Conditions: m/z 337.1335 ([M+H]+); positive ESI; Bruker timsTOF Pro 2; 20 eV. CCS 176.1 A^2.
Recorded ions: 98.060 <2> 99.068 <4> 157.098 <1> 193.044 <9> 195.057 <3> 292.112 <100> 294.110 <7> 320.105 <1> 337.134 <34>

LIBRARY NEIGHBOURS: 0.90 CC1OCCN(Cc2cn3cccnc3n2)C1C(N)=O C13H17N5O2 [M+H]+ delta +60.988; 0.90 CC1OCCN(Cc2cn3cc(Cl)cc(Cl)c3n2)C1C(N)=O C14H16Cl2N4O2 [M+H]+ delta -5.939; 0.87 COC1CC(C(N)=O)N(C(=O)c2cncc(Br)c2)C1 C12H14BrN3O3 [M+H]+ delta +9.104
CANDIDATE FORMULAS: C15H20N4O3S (+1.8 ppm), C10H20F4N4O2S (+5.7 ppm), C16H21N2O4P (+6.9 ppm); 66 CHNOPSFCl formulas within 10 ppm
FORMULA: C15H20N4O3S
RDBE: 8
GROUPS: amide; tertiary amine; morpholine; thiophene; pyrimidine
SMILES: Cc1sc2nc(CN3CCOC(C)C3C(N)=O)[nH]c(=O)c2c1C
